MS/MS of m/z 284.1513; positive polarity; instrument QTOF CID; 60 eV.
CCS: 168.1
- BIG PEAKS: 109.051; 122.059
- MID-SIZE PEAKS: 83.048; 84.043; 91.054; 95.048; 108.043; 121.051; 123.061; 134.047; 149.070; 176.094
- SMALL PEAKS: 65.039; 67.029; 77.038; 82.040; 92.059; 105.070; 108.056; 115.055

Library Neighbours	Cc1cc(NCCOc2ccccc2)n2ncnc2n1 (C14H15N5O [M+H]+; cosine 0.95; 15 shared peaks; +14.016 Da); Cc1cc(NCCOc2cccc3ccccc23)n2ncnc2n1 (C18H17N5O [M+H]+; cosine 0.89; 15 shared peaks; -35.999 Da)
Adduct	[M+H]+
Neutral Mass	283.1433
Candidate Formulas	C15H17N5O (+2.5 ppm), C11H25NO5S (-4.7 ppm), C14H21NO5 (+7.2 ppm), C11H23ClFN3O2 (-8.0 ppm); 17 CHNOPSFCl formulas within 10 ppm
Formula	C15H17N5O
Fragments	121.051 C5H5N4+; 95.048 C6H7O+; 91.054 C7H7+
Diagnostic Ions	77.038 = phenyl
Groups	benzene ring, pyrimidine
Name	5-methyl-N-[2-(4-methylphenoxy)ethyl]-[1,2,4]triazolo[1,5-a]pyrimidin-7-amine
Smiles	Cc1ccc(OCCNc2cc(C)nc3ncnn23)cc1
